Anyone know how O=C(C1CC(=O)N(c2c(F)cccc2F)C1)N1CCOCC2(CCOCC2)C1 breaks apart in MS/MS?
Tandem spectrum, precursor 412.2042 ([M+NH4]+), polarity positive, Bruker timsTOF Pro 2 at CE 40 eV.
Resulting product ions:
142.046 100 C7H6F2N+
254.141 68 C13H20NO4+
226.144 58 C12H20NO3+
395.178 35 C20H25F2N2O4+
196.058 22 C10H8F2NO+
172.134 12 C9H18NO2+
126.055 11 C6H8NO2+
267.094 8 C13H13F2N2O2+
111.081 7 C7H11O+
297.104 5 C17H14FN2O2+
184.132 5
143.044 4
151.077 4
222.110 4
396.176 4
128.071 3 C6H10NO2+
CCS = 282.5
